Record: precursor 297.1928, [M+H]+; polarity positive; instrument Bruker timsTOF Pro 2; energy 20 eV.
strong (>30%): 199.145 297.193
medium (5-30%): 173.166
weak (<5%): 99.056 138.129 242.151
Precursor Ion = C14H25N4O3+
Formula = C14H24N4O3
Rdbe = 5
Smiles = Cc1cc(NC(=O)NCC(O)CN2CCC(C)CC2)on1
Name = 1-[2-hydroxy-3-(4-methylpiperidin-1-yl)propyl]-3-(3-methyl-1,2-oxazol-5-yl)urea
